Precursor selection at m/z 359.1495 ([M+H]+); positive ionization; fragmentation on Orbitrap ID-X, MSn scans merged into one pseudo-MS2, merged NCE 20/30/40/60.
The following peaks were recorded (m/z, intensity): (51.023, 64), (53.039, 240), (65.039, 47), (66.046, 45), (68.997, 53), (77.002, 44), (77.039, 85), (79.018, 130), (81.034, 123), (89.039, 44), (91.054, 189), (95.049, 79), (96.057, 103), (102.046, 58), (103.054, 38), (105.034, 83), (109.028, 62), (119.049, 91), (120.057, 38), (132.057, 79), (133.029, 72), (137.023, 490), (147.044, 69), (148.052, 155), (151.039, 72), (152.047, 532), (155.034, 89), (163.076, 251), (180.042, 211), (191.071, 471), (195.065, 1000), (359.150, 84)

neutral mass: 358.1416
precursor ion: C20H23O6+
fragments: 195.065 C10H11O4+; 191.071 C11H11O3+; 180.042 C9H8O4+; 163.076 C10H11O2+; 152.047 C8H8O3+; 148.052 C9H8O2+; 96.057 C6H8O+; 91.054 C7H7+
diagnostic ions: 105.034 = benzoyl; 91.054 = benzyl/tropylium; 77.039 = phenyl
formula: C20H22O6
rdbe: 10
class: Phenylpropanoids and polyketides > Linear 1,3-diarylpropanoids
groups: ketone; methoxy; benzene ring
smiles: O(C)c1cc(C=CC(=O)c2c(OC)cc(OC)cc2OC)ccc1OC
name: 3,4,2',4',6'-PENTAMETHOXYCHALCONE
